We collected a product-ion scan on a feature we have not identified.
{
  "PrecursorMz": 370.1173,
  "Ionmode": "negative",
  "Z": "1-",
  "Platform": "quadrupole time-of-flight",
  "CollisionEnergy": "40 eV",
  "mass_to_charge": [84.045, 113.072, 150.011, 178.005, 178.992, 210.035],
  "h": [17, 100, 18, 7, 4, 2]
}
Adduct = [M+HCOO]-
Neutral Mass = 325.1193
Precursor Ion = C16H21ClN3O5-
Fragments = 178.992 C9H4ClO2-, 178.005 C9H5ClNO-, 150.011 C8H5ClN-, 113.072 C5H9N2O-, 84.045 C4H6NO-
Formula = C15H20ClN3O3
Rdbe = 7
Groups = lactam, methoxy, urea, benzene ring, piperazine, aryl chloride
Smiles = COC(CNC(=O)N1CCNC(=O)C1C)c1ccc(Cl)cc1
